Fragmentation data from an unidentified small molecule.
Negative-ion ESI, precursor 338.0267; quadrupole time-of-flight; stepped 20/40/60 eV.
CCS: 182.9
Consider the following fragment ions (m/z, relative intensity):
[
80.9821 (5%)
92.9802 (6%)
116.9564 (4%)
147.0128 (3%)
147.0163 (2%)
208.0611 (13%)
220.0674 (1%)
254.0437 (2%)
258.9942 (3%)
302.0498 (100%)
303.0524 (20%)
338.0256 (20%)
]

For [M-H]- the neutral molecule weighs 338.0267 + 1.0073 = 339.0340.
105 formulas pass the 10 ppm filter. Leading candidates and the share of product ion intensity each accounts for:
C12H15ClFNO5S -1.1 ppm, 86%
C15H14ClNO4S +2.3 ppm, 85%
C13H16ClF2NOS2 +2.9 ppm, 88%
Fragment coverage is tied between C15H14ClNO4S and C13H16ClF2NOS2; the assignment is C15H14ClNO4S (+2.3 ppm, RDBE 9).
Here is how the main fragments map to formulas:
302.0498 C15H12NO4S-, loss of hydrogen chloride (ClH)
208.0611 C10H10NO4-, loss of C5H3ClS
116.9564 C4H2ClS-, loss of C11H11NO4
92.9802 C5HS-, loss of C10H12ClNO4
80.9821 C4HS-, loss of C11H12ClNO4
These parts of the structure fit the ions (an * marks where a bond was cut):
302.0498 *c1ccc(CNC(=O)c2cc(OC)c3c(c2)OCCO3)s1
208.0611 *NC(=O)c1cc(OC)c2c(c1)OCCO2
116.9564 *c1ccc(Cl)s1
92.9802 *Cc1ccc(*)s1
Structure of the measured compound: N-[(5-chlorothiophen-2-yl)methyl]-8-methoxy-2,3-dihydro-1,4-benzodioxine-6-carboxamide, C15H14ClNO4S, O(C)c1cc(C(=O)NCc2ccc(Cl)s2)cc2c1OCCO2.
